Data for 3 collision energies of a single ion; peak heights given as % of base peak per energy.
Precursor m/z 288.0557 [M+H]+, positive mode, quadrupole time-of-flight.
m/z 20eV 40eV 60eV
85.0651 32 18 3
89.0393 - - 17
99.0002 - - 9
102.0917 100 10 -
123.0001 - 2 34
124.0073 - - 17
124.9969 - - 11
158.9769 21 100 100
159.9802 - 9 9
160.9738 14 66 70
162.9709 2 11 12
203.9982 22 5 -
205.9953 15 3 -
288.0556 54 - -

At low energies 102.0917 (C5H12NO+) dominates the spectrum; 158.9769 (C7H5Cl2+) does so at high energies.
Assign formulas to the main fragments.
203.9982 C8H8Cl2NO+; 158.9769 C7H5Cl2+; 123.0001 C7H4Cl+; 102.0917 C5H12NO+; 89.0393 C7H5+; 85.0651 C5H9O+
Determine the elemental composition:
C13H15Cl2NO2
In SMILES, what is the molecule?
O=C(Cc1c(Cl)cccc1Cl)NCC1CCCO1
